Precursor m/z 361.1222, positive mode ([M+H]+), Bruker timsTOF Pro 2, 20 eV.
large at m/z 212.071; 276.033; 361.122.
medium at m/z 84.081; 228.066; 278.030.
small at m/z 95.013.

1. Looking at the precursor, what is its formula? C18H21N2O4S+
2. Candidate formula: C18H20N2O4S
3. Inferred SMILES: O=C(c1ccco1)N1CCc2cc(S(=O)(=O)N3CCCCC3)ccc21
4. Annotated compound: 1-(furan-2-carbonyl)-5-(piperidine-1-sulfonyl)-2,3-dihydro-1H-indole
